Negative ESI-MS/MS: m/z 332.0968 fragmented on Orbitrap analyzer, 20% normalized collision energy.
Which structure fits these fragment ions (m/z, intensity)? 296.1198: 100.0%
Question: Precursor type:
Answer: [M+Cl]-
Question: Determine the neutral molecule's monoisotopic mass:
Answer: 297.1277
Question: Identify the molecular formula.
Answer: C17H16FN3O
Question: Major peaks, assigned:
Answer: 296.1198 C17H15FN3O-
Question: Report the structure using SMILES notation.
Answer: CC(Cn1ncc2ccccc21)C(=O)Nc1ccc(F)cc1
